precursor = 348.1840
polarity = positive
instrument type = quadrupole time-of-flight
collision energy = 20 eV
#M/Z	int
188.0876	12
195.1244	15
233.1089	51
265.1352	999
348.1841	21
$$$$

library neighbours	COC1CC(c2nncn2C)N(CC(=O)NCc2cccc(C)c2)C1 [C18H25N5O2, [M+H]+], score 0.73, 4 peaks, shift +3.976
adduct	[M+H]+
formula	C17H22FN5O2
smiles	COC1CC(c2nncn2C)N(CC(=O)NCc2ccccc2F)C1
name	N-[(2-fluorophenyl)methyl]-2-[(2S,4R)-4-methoxy-2-(4-methyl-4H-1,2,4-triazol-3-yl)pyrrolidin-1-yl]acetamide
